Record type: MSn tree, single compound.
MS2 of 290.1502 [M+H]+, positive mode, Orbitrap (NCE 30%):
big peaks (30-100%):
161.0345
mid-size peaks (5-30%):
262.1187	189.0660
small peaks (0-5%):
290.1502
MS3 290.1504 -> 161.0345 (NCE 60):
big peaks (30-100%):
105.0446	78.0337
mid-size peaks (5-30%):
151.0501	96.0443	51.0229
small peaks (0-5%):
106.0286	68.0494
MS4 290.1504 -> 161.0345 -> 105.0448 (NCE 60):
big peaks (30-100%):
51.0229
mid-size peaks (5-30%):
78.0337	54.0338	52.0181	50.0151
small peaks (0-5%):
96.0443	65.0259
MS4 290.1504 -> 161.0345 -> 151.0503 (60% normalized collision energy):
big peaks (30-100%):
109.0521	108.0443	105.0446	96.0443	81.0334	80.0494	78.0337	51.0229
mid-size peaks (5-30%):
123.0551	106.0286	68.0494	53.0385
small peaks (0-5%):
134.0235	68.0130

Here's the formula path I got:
C15H20N3O3+ -(C7H15NO)-> C8H5N2O2+ -(C2O2)-> C6H5N2+
FORMULA: C15H19N3O3
SMILES: c1cc(C(=O)NCC2CCCO2)cc2[nH]c(OCC)nc12
